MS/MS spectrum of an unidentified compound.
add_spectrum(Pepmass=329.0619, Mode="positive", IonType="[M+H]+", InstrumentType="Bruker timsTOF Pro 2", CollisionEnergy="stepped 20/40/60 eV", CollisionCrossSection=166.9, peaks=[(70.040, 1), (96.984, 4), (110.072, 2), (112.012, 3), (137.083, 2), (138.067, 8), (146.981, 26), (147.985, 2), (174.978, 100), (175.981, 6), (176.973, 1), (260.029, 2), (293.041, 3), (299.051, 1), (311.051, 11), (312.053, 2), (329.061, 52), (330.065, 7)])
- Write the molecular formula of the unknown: C13H11ClF2N4O2
- Calc. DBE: 9
- Structure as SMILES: c1(F)cc(C(=O)NC2CCOC2c2ncn[nH]2)c(Cl)cc1F
